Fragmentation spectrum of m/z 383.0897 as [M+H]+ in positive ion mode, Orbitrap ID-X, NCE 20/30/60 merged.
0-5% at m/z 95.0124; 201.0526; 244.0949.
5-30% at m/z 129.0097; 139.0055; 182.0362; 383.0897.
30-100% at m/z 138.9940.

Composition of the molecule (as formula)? C19H15ClN4O3
Assigned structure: N#Cc1nc(-c2ccco2)oc1N1CCN(C(=O)c2cccc(Cl)c2)CC1
